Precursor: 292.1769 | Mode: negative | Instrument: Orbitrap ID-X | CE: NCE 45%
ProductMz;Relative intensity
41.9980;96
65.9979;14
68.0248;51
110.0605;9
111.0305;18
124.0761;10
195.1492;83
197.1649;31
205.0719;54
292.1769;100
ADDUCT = [M-H]-
NEUTRAL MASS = 293.1852
FORMULA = C14H23N5O2
DIAGNOSTIC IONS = 41.9980 = cyanate
SMILES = CC(C)C(C)NC(=O)C1CCN(C(=O)c2cn[nH]n2)CC1
